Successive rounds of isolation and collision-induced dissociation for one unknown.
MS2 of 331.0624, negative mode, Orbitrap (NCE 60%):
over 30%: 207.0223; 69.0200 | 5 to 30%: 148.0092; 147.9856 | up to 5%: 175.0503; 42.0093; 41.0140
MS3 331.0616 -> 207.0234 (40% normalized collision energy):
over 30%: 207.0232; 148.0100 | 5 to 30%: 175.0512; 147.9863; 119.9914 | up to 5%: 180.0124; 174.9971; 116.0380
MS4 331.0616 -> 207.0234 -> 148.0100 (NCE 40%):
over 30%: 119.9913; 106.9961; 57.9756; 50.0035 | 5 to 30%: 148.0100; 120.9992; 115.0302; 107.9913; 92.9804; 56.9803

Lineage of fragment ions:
C13H11N6O3S- -(C4H4N4O)-> C9H7N2O2S- -(C2H3O2)-> C7H4N2S-
1. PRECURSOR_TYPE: [M-H]-
2. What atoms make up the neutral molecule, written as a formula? C13H12N6O3S
3. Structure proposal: COC(=O)c1ccc2nc(NC(=O)CCn3cnnn3)sc2c1
